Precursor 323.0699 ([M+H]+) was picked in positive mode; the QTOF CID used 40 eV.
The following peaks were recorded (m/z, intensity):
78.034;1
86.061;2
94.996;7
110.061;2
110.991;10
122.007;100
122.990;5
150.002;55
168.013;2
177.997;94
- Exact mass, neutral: 322.0623
- What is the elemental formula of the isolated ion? C14H15N2O5S+
- Peak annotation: 177.997 C8H4NO2S+; 150.002 C7H4NOS+; 122.007 C6H4NS+
- m/z 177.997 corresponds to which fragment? C8H4NO2S+
- Fragment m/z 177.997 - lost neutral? C6H11NO3
- Empirical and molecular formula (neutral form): C14H14N2O5S
- Double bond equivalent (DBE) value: 9
- Which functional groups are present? carboxylic acid, amide, morpholine, thiophene
- Best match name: 2-{4-[5-(thiophen-2-yl)-1,3-oxazole-4-carbonyl]morpholin-2-yl}acetic acid
- Annotated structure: O=C(O)CC1CN(C(=O)c2ncoc2-c2cccs2)CCO1
